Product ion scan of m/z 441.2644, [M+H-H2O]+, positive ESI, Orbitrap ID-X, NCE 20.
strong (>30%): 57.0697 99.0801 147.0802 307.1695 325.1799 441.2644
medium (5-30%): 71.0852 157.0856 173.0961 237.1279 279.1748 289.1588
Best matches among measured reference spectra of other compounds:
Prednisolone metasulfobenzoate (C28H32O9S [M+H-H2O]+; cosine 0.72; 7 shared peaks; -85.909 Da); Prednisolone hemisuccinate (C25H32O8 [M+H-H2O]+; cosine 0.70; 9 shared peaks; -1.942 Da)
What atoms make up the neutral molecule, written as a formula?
C27H38O6
Diagnostic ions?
57.0697 = butyl cation
Ring/double-bond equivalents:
9
Which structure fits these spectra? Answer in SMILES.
C1(=O)C=CC2(C)C(=C1)CCC1C2C(O)CC2(C)C1CCC2(O)C(=O)COC(=O)CC(C)(C)C
Record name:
prednisolone tebutate
